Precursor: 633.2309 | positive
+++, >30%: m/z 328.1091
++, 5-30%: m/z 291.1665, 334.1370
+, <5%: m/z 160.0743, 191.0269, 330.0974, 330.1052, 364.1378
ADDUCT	[2M+Na]+
FORMULA	C15H19N3O2S
GROUPS	phenol; urea; benzene ring; thiazole
SMILES	CCc1cnc(CNC(=O)NCCc2ccc(O)cc2)s1
INSTRUMENT	Bruker timsTOF Pro 2
COLLISION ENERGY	20/40/60 eV combined
CCS	241.5
